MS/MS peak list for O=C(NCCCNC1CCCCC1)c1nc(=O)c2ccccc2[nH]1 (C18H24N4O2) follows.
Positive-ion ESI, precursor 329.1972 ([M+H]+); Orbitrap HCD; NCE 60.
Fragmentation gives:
30-100%: 202.0611, 163.0501, 55.0542. 5-30%: 101.0708, 83.0854, 229.1084, 230.0925, 147.0552, 146.0237, 145.0396, 58.0651, 56.0494. 0-5%: 183.1493, 172.0505.
